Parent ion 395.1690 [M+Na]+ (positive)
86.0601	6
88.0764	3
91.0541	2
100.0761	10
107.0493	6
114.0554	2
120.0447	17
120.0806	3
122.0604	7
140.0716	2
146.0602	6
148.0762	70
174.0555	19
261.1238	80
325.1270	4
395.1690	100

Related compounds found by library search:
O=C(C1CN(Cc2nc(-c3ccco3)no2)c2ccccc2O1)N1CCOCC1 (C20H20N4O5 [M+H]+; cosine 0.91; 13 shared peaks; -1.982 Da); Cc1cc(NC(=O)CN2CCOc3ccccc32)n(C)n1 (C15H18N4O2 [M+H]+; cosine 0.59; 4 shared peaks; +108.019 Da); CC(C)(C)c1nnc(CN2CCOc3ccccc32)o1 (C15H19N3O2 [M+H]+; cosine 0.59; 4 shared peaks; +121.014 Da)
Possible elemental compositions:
C19H24N4O4 (+0.1 ppm), C16H33FO4S2 (-1.7 ppm), C15H32O8S (-5.4 ppm), C12H29FN6O2S2 (+5.5 ppm), C19H29FO4S (+7.3 ppm); 71 CHNOPSFCl formulas within 10 ppm
Molecular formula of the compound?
C19H24N4O4
Give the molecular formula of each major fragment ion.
261.1238 C14H17N2O3+; 174.0555 C10H8NO2+; 148.0762 C9H10NO+; 120.0447 C7H6NO+; 100.0761 C5H10NO+
Key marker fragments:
100.0761 = methylene-morpholinium
Sum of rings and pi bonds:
10
Canonical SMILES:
CCCc1nc(CN2CC(C(=O)N3CCOCC3)Oc3ccccc32)no1
What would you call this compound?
2-(morpholine-4-carbonyl)-4-[(5-propyl-1,2,4-oxadiazol-3-yl)methyl]-3,4-dihydro-2H-1,4-benzoxazine
Instrument:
Bruker timsTOF Pro 2
Which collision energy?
stepped 20/40/60 eV
CCS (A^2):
193.6
